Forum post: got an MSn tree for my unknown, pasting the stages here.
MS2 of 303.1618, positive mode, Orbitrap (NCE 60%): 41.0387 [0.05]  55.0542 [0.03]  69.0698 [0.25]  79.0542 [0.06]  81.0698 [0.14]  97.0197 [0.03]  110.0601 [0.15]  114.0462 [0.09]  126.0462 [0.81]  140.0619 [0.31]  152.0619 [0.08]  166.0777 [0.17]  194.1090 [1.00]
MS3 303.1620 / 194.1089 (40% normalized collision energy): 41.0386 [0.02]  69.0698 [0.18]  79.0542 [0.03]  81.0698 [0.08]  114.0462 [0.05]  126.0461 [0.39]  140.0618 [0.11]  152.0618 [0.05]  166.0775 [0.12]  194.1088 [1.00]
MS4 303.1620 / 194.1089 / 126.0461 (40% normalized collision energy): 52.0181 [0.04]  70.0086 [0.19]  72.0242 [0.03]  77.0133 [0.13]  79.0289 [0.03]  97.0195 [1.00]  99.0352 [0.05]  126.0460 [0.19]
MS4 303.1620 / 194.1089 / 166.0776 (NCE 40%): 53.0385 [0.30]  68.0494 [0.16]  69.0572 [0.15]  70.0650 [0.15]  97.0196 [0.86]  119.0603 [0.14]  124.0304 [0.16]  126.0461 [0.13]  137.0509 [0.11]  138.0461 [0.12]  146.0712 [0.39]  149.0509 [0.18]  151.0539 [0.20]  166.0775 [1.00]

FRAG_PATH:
C16H20FN4O+, minus C6H7NO gives C10H13FN3+, minus C5H8 gives C5H5FN3+
C16H20FN4O+, minus C6H7NO gives C10H13FN3+, minus C2H4 gives C8H9FN3+
Which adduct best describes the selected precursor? [M+H]+. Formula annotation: C16H19FN4O. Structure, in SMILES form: Cc1cnccc1OCC1CCN(c2ncncc2F)CC1. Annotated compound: 5-fluoro-4-(4-{[(3-methylpyridin-4-yl)oxy]methyl}piperidin-1-yl)pyrimidine.
